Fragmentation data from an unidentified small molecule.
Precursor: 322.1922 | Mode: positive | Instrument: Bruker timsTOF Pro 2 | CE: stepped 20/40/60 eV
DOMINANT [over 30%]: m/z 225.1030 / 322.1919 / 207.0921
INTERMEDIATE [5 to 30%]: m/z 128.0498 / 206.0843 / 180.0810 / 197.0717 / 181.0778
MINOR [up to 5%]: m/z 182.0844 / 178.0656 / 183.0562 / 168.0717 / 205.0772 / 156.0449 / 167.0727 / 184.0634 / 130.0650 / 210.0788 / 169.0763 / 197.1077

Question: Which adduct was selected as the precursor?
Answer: [M+H]+
Question: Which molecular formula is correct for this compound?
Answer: C20H23N3O
Question: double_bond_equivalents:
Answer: 11
Question: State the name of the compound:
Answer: 3-{2-azabicyclo[2.2.1]heptane-2-carbonyl}-2-(pyrrolidin-1-yl)quinoline
Question: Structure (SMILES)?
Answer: c12ccccc1cc(C(=O)N1CC3CCC1C3)c(N1CCCC1)n2
